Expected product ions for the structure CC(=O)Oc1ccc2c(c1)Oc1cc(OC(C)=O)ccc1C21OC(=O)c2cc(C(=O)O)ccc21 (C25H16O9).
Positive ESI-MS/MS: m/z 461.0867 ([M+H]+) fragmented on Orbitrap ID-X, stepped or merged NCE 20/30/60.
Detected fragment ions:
    [333.0756,0.02]
    [377.0658,1.00]
    [419.0764,0.44]
    [461.0865,0.06]
